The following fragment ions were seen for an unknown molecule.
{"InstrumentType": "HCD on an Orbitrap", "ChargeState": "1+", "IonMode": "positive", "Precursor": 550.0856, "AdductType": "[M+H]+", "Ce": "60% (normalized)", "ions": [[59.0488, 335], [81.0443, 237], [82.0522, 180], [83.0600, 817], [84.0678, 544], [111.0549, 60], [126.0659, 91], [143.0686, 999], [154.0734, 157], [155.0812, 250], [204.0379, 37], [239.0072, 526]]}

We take [M+H]+, so the intact neutral weighs 550.0856 - 1.0073 = 549.0783 Da.
formula_candidates=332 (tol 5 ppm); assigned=C21H22ClF2N3O8S; error=-0.2 ppm; rdbe=11
Taking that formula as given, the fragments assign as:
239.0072 C12H6ClF2O+, loss of C9H17N3O7S
155.0812 C7H11N2O2+, loss of C14H12ClF2NO6S
143.0686 C5H9N3O2+, loss of C16H14ClF2O6S
126.0659 C5H8N3O+, loss of C16H15ClF2O7S
84.0678 C4H8N2+, loss of C17H15ClF2NO8S
83.0600 C4H7N2+, loss of C17H16ClF2NO8S
82.0522 C4H6N2+, loss of C17H17ClF2NO8S
81.0443 C4H5N2+, loss of C17H18ClF2NO8S
59.0488 C3H7O+, loss of C18H16ClF2N3O7S
Result: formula C21H22ClF2N3O8S, SMILES COCCOC(=O)N1CCN(S(=O)(=O)c2cc(F)c(Oc3ccc(Cl)cc3)c(F)c2)C(C(=O)NO)C1
